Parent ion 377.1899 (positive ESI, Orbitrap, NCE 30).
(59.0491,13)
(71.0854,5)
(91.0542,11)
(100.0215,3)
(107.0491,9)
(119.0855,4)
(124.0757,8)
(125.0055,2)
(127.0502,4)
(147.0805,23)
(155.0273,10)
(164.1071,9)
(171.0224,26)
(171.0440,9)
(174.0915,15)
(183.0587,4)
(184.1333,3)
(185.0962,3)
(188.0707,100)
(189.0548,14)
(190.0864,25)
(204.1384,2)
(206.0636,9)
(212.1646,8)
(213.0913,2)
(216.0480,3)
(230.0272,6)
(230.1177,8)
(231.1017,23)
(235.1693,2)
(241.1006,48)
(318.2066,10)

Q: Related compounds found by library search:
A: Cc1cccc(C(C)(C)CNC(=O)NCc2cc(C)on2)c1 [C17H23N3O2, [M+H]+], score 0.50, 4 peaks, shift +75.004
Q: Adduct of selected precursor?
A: [M+H]+
Q: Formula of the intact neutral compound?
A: C20H28N2O3S
Q: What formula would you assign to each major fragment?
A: 241.1006 C11H17N2O2S+, 231.1017 C14H15O3+, 171.0224 C6H7N2O2S+, 147.0805 C10H11O+, 59.0491 C3H7O+
Q: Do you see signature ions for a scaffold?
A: 91.0542 = benzyl/tropylium
Q: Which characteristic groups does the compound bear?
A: ester, benzene ring
Q: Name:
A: pentyl 6-methyl-4-[2-(propyloxy)phenyl]-2-thioxo-1,2,3,4-tetrahydropyrimidine-5-carboxylate
Q: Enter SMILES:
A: N1C(=S)NC(C)=C(C(=O)OCCCCC)C1c1ccccc1OCCC
